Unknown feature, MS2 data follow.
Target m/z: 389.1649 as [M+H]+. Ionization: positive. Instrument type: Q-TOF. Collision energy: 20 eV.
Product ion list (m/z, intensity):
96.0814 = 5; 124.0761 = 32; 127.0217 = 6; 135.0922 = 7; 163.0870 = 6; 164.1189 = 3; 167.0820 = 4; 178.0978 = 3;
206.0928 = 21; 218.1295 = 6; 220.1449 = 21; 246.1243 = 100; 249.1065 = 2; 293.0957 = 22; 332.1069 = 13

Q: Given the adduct [M+H]+, what is the neutral mass? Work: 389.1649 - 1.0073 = 388.1576 Da.
112 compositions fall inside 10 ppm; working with C19H24N4O3S (+1.8 ppm; RDBE 10).
Breaking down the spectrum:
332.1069 C16H18N3O3S+, loss of C3H7N
293.0957 C14H17N2O3S+, loss of C5H8N2
246.1243 C13H16N3O2+, loss of C6H9NOS
220.1449 C12H18N3O+, loss of C7H7NO2S
206.0928 C10H12N3O2+, loss of C9H13NOS
135.0922 C8H11N2+, loss of C11H14N2O3S
124.0761 C7H10NO+, loss of C12H15N3O2S
Candidate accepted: Cc1c(C2C(C(=O)NC(CO)c3ccsc3)CC(=O)N2C2CC2)cnn1C, C19H24N4O3S.
Stereochemistry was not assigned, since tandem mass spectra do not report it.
